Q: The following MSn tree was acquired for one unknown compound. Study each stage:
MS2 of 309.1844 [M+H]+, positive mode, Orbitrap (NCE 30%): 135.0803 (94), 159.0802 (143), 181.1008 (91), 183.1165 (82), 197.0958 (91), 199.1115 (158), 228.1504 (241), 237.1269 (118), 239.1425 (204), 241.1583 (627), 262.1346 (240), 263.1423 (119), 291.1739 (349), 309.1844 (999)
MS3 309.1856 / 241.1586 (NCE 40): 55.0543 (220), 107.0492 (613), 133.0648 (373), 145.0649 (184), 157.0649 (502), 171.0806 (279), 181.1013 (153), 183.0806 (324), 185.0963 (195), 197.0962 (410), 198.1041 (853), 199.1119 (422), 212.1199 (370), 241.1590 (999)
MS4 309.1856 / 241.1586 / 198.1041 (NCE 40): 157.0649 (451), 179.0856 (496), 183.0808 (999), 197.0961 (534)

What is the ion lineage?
C21H25O2+, minus C4H4O gives C17H21O+, minus C3H7 gives C14H14O+
formula	C21H24O2
smiles	C#CC1(O)CCC2C3CCC4=CC(=O)CCC4=C3C=CC21CC
name	Gestrinone
